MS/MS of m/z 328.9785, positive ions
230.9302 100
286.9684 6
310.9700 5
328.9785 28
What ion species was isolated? [M+H]+. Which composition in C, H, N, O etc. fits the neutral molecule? C11H9IN2O2. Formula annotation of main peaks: 286.9684 C9H8IN2O+; 230.9302 C7H4IO+. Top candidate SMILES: Cc1cc(NC(=O)c2cccc(I)c2)no1. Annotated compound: 3-iodo-N-(5-methyl-1,2-oxazol-3-yl)benzamide. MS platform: Orbitrap ID-X. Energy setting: NCE 20%.
